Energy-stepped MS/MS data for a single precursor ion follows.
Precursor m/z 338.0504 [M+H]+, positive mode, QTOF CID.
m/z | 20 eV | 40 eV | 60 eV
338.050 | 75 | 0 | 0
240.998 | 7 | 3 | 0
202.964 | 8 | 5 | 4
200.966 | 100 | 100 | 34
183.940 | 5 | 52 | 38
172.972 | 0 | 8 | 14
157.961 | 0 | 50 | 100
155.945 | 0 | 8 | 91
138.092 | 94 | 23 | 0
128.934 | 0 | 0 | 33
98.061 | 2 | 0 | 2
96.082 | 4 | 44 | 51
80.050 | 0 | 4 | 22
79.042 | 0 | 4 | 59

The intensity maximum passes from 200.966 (C6H6BrN2O+) at low energy to 157.961 (C5H5BrN+) at high energy.
Fragments: 200.966 C6H6BrN2O+, 183.940 C6H3BrNO+, 172.972 C5H6BrN2+, 157.961 C5H5BrN+, 155.945 C5H3BrN+, 138.092 C8H12NO+, 96.082 C6H10N+, 80.050 C5H6N+
Formula: C14H16BrN3O2
Smiles: Cc1noc(C)c1C(C)(C)NC(=O)c1ccncc1Br
